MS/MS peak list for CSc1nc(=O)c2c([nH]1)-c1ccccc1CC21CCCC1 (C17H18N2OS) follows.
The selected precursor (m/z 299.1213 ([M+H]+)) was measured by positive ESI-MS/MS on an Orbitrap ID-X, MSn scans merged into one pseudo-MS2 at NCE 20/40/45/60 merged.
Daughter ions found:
74.0057,18; 128.0621,13 C10H8+; 140.0495,24; 156.0808,36; 165.0700,33;
166.0778,12; 184.0758,20; 189.0700,10; 195.0553,19 C12H7N2O+; 243.0586,24 C13H11N2OS+;
251.1178,18 C16H15N2O+; 299.1215,100 C17H19N2OS+
